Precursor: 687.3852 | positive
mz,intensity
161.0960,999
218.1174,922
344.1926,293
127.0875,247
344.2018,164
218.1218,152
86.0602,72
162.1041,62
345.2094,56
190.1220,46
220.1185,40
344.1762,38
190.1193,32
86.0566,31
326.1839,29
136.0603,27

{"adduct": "[2M+H]+", "neutral_mass": "343.1896", "formula": "C19H25N3O3", "precursor_ion": "C38H51N6O6+", "fragments": "218.1174 C13H16NO2+; 161.0960 C11H13O+; 127.0875 C6H11N2O+", "smiles": "Cc1noc(C)c1N(C)C(=O)CNC(=O)c1ccc(C(C)(C)C)cc1", "instrument": "Bruker timsTOF Pro 2", "collision_energy": "40 eV"}
